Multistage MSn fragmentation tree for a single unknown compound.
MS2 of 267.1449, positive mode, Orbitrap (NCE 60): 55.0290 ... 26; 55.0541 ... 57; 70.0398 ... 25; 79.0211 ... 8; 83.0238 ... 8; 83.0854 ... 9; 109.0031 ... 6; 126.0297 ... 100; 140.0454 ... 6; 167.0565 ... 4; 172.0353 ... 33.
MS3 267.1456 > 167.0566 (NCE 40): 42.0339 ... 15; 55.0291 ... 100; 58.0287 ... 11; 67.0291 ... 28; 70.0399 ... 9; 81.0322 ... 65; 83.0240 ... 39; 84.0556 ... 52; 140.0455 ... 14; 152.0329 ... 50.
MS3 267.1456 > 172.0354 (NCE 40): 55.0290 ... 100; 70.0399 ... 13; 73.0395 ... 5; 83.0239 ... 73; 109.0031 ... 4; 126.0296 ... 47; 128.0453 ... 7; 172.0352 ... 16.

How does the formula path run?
C12H19N4O3+ -(C6H12O)-> C6H7N4O2+
1. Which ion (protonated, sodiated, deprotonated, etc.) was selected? [M+H]+
2. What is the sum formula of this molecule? C12H18N4O3
3. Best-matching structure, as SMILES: CN(C(=O)c1[nH]c(=O)[nH]c(=O)c1N)C1CCCCC1
